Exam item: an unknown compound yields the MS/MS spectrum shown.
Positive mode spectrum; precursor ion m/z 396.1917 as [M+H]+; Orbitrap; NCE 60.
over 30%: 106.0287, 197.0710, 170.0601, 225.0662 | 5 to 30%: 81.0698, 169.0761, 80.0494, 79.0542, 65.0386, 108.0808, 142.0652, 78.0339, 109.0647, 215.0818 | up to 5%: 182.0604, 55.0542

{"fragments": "225.0662 C13H9N2O2+; 197.0710 C12H9N2O+; 169.0761 C11H9N2+; 106.0287 C6H4NO+; 81.0698 C6H9+; 80.0494 C5H6N+; 79.0542 C6H7+; 65.0386 C5H5+", "formula": "C22H25N3O4", "groups": "amide, benzene ring, pyridine", "smiles": "CCOC1CC(NC(=O)c2cccc(NC(=O)c3cccnc3)c2)C12CCCO2"}
